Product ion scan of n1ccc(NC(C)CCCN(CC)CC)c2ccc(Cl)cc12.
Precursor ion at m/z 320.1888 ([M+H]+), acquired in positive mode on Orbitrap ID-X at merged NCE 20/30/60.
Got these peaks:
**LARGE [over 30%]** 247.0993	142.1589	320.1884	86.0962	179.0369
**MEDIUM [5 to 30%]** 191.0369	69.0697	205.0525
**SMALL [up to 5%]** 74.0962	98.0963	156.0679	58.0650	164.0260	41.0386
